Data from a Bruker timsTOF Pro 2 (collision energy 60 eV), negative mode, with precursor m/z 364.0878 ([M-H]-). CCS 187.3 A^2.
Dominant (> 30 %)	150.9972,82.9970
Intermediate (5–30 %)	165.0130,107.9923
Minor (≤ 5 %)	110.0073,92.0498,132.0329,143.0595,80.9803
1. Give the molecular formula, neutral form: C18H15N5O2S
2. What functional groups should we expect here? amide; benzene ring; thiophene; pyrazole; pyrimidine
3. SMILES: O=C(Cn1cnc2sccc2c1=O)NCc1cnn(-c2ccccc2)c1
